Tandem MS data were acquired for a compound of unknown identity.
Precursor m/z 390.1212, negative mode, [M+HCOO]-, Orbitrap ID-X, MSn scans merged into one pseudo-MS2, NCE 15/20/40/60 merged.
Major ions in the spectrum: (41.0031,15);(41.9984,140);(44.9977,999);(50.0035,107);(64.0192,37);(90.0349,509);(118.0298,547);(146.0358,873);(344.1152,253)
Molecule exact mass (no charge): 345.1226. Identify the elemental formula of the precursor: C20H16N5O4-. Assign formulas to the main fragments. 344.1152 C19H14N5O2-, 146.0358 C7H4N3O-, 50.0035 C3N-, 41.9984 CNO-. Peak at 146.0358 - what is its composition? C7H4N3O-. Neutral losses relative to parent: CH2O2 (formic acid from the adduct) to 344.1152. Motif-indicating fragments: 41.9984 = cyanate. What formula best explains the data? C19H15N5O2. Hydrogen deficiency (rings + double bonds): 15. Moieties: amide; benzene ring; pyridine. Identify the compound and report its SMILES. c1c(C(=O)NCCn2nnc3ccccc3c2=O)ccc2ncccc12.
